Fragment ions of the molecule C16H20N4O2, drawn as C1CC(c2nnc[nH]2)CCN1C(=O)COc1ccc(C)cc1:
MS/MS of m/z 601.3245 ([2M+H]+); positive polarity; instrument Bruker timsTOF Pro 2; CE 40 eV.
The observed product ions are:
mass/charge | rel. int.
121.065 | 3
153.115 | 11
193.109 | 3
301.167 | 100
